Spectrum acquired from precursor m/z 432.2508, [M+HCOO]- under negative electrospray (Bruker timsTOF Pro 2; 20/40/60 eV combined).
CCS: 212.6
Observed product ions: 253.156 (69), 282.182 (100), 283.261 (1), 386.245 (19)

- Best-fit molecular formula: C22H33N3O3
- Which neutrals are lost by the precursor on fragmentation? CH2O2 (formic acid from the adduct) to 386.245
- Translate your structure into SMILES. CC1CN(CCCNC(=O)C2CC(=O)N(CCc3ccccc3)C2)CC(C)O1
